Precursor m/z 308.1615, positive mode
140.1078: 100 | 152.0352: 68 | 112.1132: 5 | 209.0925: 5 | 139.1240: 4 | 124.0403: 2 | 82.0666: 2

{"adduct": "[M+H]+", "formula": "C15H21N3O4", "precursor_ion": "C15H22N3O4+", "fragments": "209.0925 C10H13N2O3+; 152.0352 C7H6NO3+; 140.1078 C8H14NO+; 139.1240 C8H15N2+; 112.1132 C7H14N+", "smiles": "COc1cc(=O)[nH]cc1C(=O)NCC(C)N1CCCCC1=O", "instrument": "Bruker timsTOF Pro 2", "collision_energy": "40 eV", "ccs": "173.2"}
